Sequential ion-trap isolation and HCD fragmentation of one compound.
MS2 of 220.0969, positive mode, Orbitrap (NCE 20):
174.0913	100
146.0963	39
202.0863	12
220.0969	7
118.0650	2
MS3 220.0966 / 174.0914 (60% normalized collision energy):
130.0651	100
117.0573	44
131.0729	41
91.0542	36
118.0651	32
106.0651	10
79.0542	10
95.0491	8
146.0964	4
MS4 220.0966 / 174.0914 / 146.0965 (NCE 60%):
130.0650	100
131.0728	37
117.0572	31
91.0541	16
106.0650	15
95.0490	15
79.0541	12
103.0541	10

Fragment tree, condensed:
C12H14NO3+, minus CH2O2 gives C11H12NO+, minus CO gives C10H12N+
adduct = [M+H]+
formula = C12H13NO3
smiles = O=C(O)CN1C(=O)CCCc2ccccc21
